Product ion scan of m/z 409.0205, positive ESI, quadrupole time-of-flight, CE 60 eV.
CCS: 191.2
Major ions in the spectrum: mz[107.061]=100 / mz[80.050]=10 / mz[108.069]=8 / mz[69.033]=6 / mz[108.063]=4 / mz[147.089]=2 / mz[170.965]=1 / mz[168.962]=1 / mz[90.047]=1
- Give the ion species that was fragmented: [M+H]+
- Based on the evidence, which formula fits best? C17H17BrN2O3S
- What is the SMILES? Cc1ccc(Br)cc1S(=O)(=O)Nc1ccc(NC(=O)C2CC2)cc1
